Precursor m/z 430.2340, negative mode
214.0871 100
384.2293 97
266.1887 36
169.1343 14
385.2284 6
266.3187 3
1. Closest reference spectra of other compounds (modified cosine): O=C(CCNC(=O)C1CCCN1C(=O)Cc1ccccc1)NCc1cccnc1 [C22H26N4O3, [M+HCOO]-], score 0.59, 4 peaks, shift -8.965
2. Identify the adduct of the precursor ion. [M+HCOO]-
3. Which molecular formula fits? C22H31N3O3
4. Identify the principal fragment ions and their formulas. 384.2293 C22H30N3O3-, 266.1887 C14H24N3O2-, 214.0871 C13H12NO2-, 169.1343 C9H17N2O-
5. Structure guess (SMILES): CCCNC(=O)C1CCCN(C(=O)C2CCCN2C(=O)Cc2ccccc2)C1
6. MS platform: Bruker timsTOF Pro 2
7. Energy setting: 20 eV
8. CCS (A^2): 202.1
